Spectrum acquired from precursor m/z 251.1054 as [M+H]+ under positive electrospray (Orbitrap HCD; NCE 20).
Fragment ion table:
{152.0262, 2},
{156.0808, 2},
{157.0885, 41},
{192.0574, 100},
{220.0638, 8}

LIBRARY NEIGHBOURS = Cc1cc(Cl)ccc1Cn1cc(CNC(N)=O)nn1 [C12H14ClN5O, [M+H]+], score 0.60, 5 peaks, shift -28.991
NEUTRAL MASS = 250.0985
FORMULA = C12H15ClN4
FRAGMENTS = 220.0638 C11H11ClN3+
SMILES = C(C)(NC)c1cn(-c2ccc(Cl)cc2C)nn1
